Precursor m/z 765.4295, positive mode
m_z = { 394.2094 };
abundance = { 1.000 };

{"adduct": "[2M+Na]+", "neutral_mass": "371.2209", "formula": "C21H29N3O3", "instrument": "Bruker timsTOF Pro 2", "collision_energy": "40 eV", "ccs": "279.7"}
